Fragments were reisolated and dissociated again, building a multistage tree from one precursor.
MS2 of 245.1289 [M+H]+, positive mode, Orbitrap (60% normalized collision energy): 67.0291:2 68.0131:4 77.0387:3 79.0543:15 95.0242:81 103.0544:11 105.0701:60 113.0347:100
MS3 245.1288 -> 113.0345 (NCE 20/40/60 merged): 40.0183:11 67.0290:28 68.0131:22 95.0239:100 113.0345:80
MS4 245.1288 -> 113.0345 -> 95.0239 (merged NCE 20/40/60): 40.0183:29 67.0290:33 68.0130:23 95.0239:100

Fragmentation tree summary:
C14H17N2O2+ -(C10H12)-> C4H5N2O2+ -(H2O)-> C4H3N2O+
Question: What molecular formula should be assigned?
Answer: C14H16N2O2
Question: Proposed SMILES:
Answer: CCOC(=O)c1cncn1C(C)c1ccccc1
Question: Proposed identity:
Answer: Etomidate
